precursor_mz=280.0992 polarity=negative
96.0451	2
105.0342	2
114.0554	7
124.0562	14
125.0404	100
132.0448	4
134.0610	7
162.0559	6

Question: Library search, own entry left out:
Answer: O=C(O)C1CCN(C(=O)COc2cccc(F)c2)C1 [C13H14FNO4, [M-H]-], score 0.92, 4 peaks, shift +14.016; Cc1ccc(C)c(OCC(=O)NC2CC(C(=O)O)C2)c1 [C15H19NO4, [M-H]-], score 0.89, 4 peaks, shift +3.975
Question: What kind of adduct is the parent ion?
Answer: [M-H]-
Question: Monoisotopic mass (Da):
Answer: 281.1063
Question: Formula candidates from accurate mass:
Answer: C14H16FNO4 (+0.5 ppm), C10H15N7OS (+2.1 ppm), C5H15F4N7S (+6.8 ppm); 26 CHNOPSFCl formulas within 10 ppm
Question: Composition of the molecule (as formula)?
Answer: C14H16FNO4
Question: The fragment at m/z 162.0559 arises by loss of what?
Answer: C5H7FO2
Question: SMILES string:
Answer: OC(=O)C1CC(NC(=O)COc2cc(C)ccc2F)C1
Question: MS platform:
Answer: Bruker timsTOF Pro 2
Question: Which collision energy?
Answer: 40 eV
Question: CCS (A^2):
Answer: 234.1
